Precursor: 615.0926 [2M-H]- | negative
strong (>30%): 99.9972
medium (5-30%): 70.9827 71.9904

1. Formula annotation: C13H13ClN4OS
2. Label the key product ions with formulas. 99.9972 C2H2N3S-
3. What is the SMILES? O=C(Nc1cnns1)NC1(c2ccc(Cl)cc2)CCC1
4. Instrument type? Bruker timsTOF Pro 2
5. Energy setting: 60 eV
6. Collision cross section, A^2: 233.8
